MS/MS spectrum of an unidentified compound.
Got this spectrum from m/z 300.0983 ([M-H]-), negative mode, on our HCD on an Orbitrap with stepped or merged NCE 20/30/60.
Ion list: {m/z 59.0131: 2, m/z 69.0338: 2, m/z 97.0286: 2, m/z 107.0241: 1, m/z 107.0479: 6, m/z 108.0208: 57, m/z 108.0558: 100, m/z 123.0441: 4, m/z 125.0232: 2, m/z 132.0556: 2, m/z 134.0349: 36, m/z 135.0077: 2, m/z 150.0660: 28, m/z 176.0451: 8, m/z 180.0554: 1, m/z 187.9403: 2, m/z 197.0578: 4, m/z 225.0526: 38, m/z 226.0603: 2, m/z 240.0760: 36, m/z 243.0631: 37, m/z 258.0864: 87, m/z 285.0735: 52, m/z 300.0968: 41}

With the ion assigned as [M-H]-, the free molecule has mass 300.0983 + 1.0073 = 301.1056.
Within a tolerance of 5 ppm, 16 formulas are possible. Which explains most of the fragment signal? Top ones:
C10H16ClN7O2 +0.6 ppm, 87%
C9H16N7O3P +1.2 ppm, 89%
C15H15N3O4 -2.3 ppm, 100%
Top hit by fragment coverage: C15H15N3O4 [-2.3 ppm, RDBE 10]
Product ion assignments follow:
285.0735 C14H11N3O4-, loss of a methyl radical (CH3)
258.0864 C13H12N3O3-, loss of ketene (C2H2O)
243.0631 C12H9N3O3-, loss of C3H5O
240.0760 C13H10N3O2-, loss of C2H4O2
225.0526 C12H7N3O2-, loss of C3H7O2
123.0441 C7H7O2-, loss of C8H7N3O2
Cleaved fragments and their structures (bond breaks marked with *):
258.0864 *Nc1cccnc1Oc1ccc(OC)cc1C(N)=O
243.0631 *Nc1cccnc1Oc1ccc(O*)cc1C(N)=O
225.0526 *Nc1cccnc1Oc1ccc(*)cc1C(N)=O
123.0441 *Oc1ccc(OC)cc1*
Candidate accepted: COc1ccc(Oc2ncccc2NC(C)=O)c(C(N)=O)c1, C15H15N3O4.
Other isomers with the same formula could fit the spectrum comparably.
